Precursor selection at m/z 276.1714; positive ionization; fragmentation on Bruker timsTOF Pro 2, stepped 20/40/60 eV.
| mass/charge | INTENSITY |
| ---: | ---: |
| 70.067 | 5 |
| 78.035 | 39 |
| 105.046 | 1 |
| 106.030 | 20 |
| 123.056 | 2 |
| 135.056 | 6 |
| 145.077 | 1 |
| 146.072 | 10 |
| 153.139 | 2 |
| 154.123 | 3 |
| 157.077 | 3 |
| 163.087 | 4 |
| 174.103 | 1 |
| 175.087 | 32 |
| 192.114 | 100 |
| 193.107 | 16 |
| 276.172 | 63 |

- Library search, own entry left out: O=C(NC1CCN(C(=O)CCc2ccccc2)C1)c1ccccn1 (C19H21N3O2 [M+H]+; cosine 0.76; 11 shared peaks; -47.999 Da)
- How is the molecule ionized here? [M+H]+
- Empirical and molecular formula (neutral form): C15H21N3O2
- Ion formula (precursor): C15H22N3O2+
- Can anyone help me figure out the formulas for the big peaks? 192.114 C10H14N3O+; 175.087 C10H11N2O+; 78.035 C5H4N+
- Which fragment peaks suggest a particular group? 70.067 = pyrrolinium (proline/pyrrolidine immonium)
- Elucidated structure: CCCCC(=O)NC1CCN(C(=O)c2ccccn2)C1
